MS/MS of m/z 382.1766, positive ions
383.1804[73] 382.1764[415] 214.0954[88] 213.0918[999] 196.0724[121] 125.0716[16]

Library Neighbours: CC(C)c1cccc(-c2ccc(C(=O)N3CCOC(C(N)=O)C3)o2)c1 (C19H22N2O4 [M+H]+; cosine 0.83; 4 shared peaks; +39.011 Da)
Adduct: [M+H]+
Candidate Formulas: C21H23N3O4 (+1.2 ppm), C13H28Cl2F3N5 (+5.1 ppm), C12H26F3N3O7 (-7.8 ppm); 79 CHNOPSFCl formulas within 10 ppm
Formula: C21H23N3O4
Precursor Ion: C21H24N3O4+
Fragments: 213.0918 C14H13O2+; 196.0724 C8H10N3O3+
Smiles: c1c(-c2ccc(C(=O)N3CCCC4(C3)NC(=O)NC4=O)o2)cccc1C(C)C
Instrument: Bruker timsTOF Pro 2
Collision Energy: 20 eV
Ccs: 197.9
